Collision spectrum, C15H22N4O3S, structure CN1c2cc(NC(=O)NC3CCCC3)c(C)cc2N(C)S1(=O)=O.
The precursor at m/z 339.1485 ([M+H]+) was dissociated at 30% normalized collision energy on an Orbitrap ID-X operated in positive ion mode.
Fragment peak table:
peak_mz	int	Ion
86.0962	100.0	C5H12N+
121.0759	22.5	C7H9N2+
136.0993	13.9	C8H12N2+
163.0865	15.9	C9H11N2O+
164.1181	29.2	C9H14N3+
190.0973	12.6	C10H12N3O+
228.0800	40.2	C9H14N3O2S+
339.1480	33.6	C15H23N4O3S+
